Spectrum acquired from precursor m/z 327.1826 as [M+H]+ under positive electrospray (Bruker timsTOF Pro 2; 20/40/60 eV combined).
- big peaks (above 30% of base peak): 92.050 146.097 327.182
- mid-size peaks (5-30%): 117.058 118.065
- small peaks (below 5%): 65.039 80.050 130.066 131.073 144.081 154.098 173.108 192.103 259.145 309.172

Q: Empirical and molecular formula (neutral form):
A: C18H22N4O2
Q: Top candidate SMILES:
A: O=C(NC1CC(O)C1n1cccn1)C1(c2cccnc2)CCCC1
Q: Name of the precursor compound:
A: N-[(1S,2R,3R)-3-hydroxy-2-(1H-pyrazol-1-yl)cyclobutyl]-1-(pyridin-3-yl)cyclopentane-1-carboxamide
